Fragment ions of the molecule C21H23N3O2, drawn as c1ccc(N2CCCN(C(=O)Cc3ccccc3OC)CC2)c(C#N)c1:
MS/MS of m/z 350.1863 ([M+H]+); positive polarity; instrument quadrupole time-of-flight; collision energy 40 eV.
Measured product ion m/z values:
91.0543 ... 50 / 93.0699 ... 10 / 121.0651 ... 100 / 131.0609 ... 7 / 145.0765 ... 13 / 159.0921 ... 18 / 174.1032 ... 14 / 202.1344 ... 57
Collision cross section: 180.3
